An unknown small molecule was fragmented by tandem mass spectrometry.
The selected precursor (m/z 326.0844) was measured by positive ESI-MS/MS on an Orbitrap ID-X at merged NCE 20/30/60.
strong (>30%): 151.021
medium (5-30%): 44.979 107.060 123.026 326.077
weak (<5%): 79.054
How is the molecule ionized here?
[M+H]+
State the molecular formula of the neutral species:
C18H15NO3S
Structure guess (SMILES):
CSc1ccccc1C(=O)OCc1cc(-c2ccccc2)on1
